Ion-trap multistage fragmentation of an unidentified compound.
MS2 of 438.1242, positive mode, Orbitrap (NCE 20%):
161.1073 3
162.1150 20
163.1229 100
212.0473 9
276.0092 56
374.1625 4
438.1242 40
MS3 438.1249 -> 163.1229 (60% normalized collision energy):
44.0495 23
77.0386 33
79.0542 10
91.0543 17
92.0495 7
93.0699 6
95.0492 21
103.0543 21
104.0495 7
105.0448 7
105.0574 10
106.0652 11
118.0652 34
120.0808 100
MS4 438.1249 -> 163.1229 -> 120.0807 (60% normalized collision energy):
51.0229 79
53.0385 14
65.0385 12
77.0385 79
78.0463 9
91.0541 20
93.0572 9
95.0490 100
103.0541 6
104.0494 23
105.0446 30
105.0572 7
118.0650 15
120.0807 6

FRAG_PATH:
C20H25ClN3O4S+ -(C10H10ClNO4S)-> C10H15N2+ -(C2H5N)-> C8H10N+
Q: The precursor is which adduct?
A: [M+H]+
Q: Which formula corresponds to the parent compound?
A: C20H24ClN3O4S
Q: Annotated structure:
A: O=C(COc1ccc(Cl)cc1)NCCS(=O)(=O)N1CCN(c2ccccc2)CC1
